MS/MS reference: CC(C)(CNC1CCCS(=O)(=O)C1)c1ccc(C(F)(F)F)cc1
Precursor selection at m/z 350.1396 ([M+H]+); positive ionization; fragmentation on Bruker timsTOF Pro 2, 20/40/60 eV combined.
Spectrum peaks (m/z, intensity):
109.0455  13
133.0358  13
150.0589  17 = C5H12NO2S+
153.0515  3 = C9H7F2+
159.0423  100
173.0580  5 = C9H8F3+
201.0891  3 = C11H12F3+
350.1407  79 = C16H23F3NO2S+
CCS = 178.7
